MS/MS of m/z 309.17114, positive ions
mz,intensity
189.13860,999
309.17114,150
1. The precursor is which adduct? [M+H]+
2. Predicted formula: C18H20N4O
3. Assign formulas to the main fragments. 189.13860 C12H17N2+
4. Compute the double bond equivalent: 11
5. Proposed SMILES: N#Cc1ccnc(OCC2CCN(Cc3cccnc3)CC2)c1
6. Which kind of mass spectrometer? Orbitrap ID-X
7. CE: NCE 20
